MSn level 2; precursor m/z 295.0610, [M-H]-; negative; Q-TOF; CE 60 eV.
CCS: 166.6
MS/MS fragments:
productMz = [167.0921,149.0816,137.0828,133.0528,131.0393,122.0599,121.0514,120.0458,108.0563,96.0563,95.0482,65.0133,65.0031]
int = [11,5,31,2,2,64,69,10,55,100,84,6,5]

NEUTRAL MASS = 296.0676
PRECURSOR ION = C12H12ClN4O3-
FRAGMENTS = 137.0828 C6H9N4-; 122.0599 C7H8NO-; 121.0514 C5H5N4-; 108.0563 C5H6N3-; 96.0563 C4H6N3-
FORMULA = C12H13ClN4O3
RDBE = 8
GROUPS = amide; morpholine; furan; aryl chloride
SMILES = Cc1n[nH]c(C2CN(C(=O)c3ccc(Cl)o3)CCO2)n1
